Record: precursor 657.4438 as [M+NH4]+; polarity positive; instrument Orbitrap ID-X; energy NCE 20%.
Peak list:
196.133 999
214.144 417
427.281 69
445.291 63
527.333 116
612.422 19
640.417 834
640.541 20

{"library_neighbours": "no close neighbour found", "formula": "C33H57N3O9", "neutral_losses": "H3N (ammonia from the adduct) to 640.417", "groups": "lactone, lactam", "smiles": "O=C1C(C(C)C)OC(=O)C(C(C)C)N(C)C(=O)C(C(C)C)OC(=O)C(C(C)C)N(C)C(=O)C(C(C)C)OC(=O)C(C(C)C)N1C", "name": "Enniatin B"}
